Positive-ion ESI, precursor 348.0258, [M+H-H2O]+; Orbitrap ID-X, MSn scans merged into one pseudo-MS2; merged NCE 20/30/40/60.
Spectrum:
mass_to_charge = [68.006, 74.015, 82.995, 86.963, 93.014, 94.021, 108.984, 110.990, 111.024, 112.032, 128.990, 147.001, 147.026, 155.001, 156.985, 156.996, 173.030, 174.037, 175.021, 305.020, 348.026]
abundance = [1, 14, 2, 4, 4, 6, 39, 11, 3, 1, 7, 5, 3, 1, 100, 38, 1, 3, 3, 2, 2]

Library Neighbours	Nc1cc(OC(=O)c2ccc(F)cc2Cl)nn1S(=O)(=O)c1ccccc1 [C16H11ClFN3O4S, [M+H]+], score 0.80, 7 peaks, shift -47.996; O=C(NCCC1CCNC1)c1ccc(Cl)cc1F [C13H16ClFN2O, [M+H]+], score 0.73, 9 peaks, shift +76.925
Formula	C17H13ClFNO3S
Fragments	175.021 C10H7OS+; 156.985 C7H3ClFO+; 147.026 C9H7S+; 128.990 C6H3ClF+; 108.984 C6H2Cl+; 94.021 C6H3F+; 93.014 C6H2F+; 74.015 C6H2+
Smiles	O=C(NCC(O)c1ccc(-c2ccsc2)o1)c1c(F)cccc1Cl
